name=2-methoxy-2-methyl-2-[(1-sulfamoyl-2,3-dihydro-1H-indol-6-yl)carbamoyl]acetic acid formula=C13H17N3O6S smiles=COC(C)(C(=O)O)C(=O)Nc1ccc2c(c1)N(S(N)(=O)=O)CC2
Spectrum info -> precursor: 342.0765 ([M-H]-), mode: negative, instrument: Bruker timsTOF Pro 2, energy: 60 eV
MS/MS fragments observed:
Short (0-5%): [78.9731, 185.0679, 217.0974]
Medium (5-30%): [79.9793, 131.0617, 133.0783, 219.1147]
Tall (30-100%): [77.9648]
CCS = 231.9
